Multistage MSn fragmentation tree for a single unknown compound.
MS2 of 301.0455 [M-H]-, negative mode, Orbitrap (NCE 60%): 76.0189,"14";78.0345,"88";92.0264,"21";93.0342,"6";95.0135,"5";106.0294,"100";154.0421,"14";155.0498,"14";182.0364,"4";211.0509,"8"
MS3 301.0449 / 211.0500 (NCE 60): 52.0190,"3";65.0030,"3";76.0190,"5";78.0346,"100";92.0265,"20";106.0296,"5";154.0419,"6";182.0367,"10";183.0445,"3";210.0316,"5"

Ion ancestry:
C14H9N2O6-, minus C2H2O4 gives C12H7N2O2-
1. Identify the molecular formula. C14H10N2O6
2. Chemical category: Azobenzenes
3. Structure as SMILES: O=C(O)c1cc(N=Nc2ccc(O)c(C(=O)O)c2)ccc1O
4. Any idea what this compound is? Olsalazine
